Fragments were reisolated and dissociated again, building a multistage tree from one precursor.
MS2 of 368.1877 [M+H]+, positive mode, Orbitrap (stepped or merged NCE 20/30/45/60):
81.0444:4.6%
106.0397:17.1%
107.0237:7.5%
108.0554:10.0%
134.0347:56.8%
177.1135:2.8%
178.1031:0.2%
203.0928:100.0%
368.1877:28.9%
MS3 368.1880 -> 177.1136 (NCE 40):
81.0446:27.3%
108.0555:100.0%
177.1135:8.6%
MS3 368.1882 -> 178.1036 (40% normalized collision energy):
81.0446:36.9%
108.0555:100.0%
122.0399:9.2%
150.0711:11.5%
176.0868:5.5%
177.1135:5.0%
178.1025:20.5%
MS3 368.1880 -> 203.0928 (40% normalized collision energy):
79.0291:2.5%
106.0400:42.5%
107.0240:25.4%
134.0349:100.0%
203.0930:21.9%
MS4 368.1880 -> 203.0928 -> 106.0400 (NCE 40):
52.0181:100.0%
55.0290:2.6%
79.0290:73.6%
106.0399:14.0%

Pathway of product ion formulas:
C20H23FN5O+ -(C11H10FNO)-> C9H13N4+
C20H23FN5O+ -(C10H12FN)-> C10H11N4O+
Formula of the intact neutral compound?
C20H22FN5O
Proposed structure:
CC(C)c1nnc2ccc(NC(=O)NC3CC(c4cccc(F)c4)C3)cn12
